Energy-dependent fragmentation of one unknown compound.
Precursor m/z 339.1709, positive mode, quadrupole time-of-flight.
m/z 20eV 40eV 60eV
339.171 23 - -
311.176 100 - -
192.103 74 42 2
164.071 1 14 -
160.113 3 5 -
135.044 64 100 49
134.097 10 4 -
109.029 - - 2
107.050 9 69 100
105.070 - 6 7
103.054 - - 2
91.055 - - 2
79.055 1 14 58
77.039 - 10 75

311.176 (C19H23N2O2+) dominates at low energy and 107.050 (C7H7O+) at high energy.
1. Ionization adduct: [M+H]+
2. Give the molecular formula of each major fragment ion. 311.176 C19H23N2O2+; 192.103 C11H14NO2+; 164.071 C9H10NO2+; 135.044 C8H7O2+; 134.097 C9H12N+; 107.050 C7H7O+; 79.055 C6H7+; 77.039 C6H5+
3. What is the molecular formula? C20H22N2O3
4. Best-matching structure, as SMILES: O=C1NCCCN(C(=O)c2ccoc2C2CC2)C1Cc1ccccc1
